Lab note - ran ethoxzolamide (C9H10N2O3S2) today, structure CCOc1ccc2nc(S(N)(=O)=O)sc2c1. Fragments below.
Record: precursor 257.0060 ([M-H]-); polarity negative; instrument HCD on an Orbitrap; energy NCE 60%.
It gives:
154.9593	3
150.0015	4 C7H4NOS-
148.9933	93
138.9641	4
122.9695	3
120.9986	100 C6H3NS-
90.0344	6
77.9650	29 NO2S-
57.9751	5
